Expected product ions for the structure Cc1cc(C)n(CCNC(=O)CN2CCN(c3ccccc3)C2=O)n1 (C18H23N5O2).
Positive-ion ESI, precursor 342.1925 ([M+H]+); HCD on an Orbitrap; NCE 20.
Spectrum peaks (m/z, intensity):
175.0868:34[C10H11N2O+] 203.0817:18[C11H11N2O2+] 246.1241:40[C13H16N3O2+] 324.1823:2[C18H22N5O+] 342.1925:100[C18H24N5O2+]
